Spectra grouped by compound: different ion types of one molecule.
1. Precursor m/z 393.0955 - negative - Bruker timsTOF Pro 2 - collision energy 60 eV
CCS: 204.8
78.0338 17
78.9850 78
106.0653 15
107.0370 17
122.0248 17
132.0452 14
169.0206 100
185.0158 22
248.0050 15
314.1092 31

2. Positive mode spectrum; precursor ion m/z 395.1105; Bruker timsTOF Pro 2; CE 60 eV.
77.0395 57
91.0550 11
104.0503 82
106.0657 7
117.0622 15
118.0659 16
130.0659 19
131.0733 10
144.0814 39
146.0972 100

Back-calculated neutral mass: 394.1028 from 393.0955 as [M-H]-; 394.1032 from 395.1105 as [M+H]+.
Which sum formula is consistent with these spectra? C18H22N2O4S2. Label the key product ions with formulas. from the [M-H]- precursor, 314.1092 C17H18N2O2S-, 248.0050 C8H10NO4S2-, 169.0206 C7H7NO2S-, 106.0653 C7H8N-, 78.9850 CH3O2S-. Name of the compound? N-(2,4-dimethanesulfonylphenyl)-1-phenylpyrrolidin-3-amine. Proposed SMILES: c1(NC2CCN(c3ccccc3)C2)ccc(S(C)(=O)=O)cc1S(C)(=O)=O.
